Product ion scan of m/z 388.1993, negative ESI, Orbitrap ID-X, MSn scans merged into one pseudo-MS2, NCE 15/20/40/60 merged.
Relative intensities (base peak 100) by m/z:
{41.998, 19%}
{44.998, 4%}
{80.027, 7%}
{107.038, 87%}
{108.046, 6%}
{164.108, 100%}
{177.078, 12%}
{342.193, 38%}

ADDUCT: [M+HCOO]-
FORMULA: C18H25N5O2
SMILES: Cc1nc2n(n1)CC(NC(=O)Nc1cccc(OCC(C)C)c1)CC2
